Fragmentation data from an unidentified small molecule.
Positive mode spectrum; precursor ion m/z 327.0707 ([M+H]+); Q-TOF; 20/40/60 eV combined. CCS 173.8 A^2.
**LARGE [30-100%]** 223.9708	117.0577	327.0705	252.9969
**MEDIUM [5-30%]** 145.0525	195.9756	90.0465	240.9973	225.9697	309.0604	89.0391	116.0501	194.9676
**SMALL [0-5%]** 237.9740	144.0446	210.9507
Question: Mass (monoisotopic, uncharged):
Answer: 326.0630
Question: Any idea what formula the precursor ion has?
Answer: C14H20BrN2O2+
Question: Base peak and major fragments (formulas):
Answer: 252.9969 C10H10BrN2O+; 223.9708 C9H7BrNO+; 195.9756 C8H7BrN+; 145.0525 C9H7NO+; 117.0577 C8H7N+
Question: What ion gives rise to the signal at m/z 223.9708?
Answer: C9H7BrNO+
Question: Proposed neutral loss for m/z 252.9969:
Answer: C4H10O
Question: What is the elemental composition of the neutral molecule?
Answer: C14H19BrN2O2
Question: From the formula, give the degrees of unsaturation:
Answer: 6
Question: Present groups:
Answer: amide, alcohol, pyridine, aryl bromide
Question: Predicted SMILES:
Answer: CC(C)C(O)CNC(=O)c1cc(Br)cnc1C1CC1
